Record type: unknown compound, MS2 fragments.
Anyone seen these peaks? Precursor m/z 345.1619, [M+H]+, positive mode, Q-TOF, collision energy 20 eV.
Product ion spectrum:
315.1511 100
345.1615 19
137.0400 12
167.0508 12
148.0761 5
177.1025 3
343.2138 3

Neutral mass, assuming [M+H]+: 345.1619 - 1.0073 = 344.1546 Da.
Accurate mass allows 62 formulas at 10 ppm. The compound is C19H21FN2O3 (+2.9 ppm, 10 rings plus double bonds).
Which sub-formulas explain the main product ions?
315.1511 C18H20FN2O2+, loss of formaldehyde (CH2O)
167.0508 C9H8FO2+, loss of C10H14N2O
148.0761 C9H10NO+, loss of C10H12FNO2
137.0400 C8H6FO+, loss of C11H16N2O2
Fragment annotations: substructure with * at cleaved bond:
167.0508 *Cc1cc(F)cc2c1OCOC2
148.0761 *Cc1ccc(C(=O)NC)cc1
Pretty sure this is 4-({[(6-fluoro-2,4-dihydro-1,3-benzodioxin-8-yl)methyl](methyl)amino}methyl)-N-methylbenzamide, C19H21FN2O3, SMILES c1cc(CN(C)Cc2cc(F)cc3c2OCOC3)ccc1C(=O)NC.
